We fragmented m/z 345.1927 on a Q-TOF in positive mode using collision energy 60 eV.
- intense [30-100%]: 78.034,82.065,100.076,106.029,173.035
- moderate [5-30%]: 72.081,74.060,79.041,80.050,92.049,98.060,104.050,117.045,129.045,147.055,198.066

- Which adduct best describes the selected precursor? [M+H]+
- Elemental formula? C18H24N4O3
- Structure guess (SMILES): CC(C)CN1CCOC(CNC(=O)c2cc(-c3cccnc3)on2)C1
